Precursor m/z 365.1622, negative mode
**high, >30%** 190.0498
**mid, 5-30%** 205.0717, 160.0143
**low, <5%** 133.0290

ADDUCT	[M-H]-
NEUTRAL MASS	366.1692
CANDIDATE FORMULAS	C20H22N4O3 (+0.8 ppm), C17H29ClF2N2S (-3.6 ppm), C17H26N4O3S (-8.4 ppm), C11H25F3N4O6 (-8.6 ppm), C18H29F3S2 (+8.7 ppm); 65 CHNOPSFCl formulas within 10 ppm
FORMULA	C20H22N4O3
FRAGMENTS	205.0717 C9H9N4O2-
GROUPS	amide, benzene ring, pyridine, pyrimidine
SMILES	c12ncc(NC(=O)C(CCC)c3ccccc3)cc1c(=O)n(C)c(=O)n2C
INSTRUMENT	Bruker timsTOF Pro 2
COLLISION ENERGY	60 eV
CCS	197.2
